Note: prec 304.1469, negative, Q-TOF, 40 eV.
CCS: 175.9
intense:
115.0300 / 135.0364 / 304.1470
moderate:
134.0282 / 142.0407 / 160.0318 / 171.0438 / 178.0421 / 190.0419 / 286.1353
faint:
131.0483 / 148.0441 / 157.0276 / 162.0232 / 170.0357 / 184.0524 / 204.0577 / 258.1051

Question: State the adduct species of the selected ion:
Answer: [M-H]-
Question: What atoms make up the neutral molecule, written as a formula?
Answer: C16H20FN3O2
Question: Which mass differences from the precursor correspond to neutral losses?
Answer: H2O (water) to 286.1353
Question: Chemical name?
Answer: rac-4-fluoro-N-{2-[(1R,2R)-2-hydroxycyclohexyl]ethyl}-1H-1,3-benzodiazole-5-carboxamide
Question: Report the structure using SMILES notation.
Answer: O=C(NCCC1CCCCC1O)c1ccc2[nH]cnc2c1F
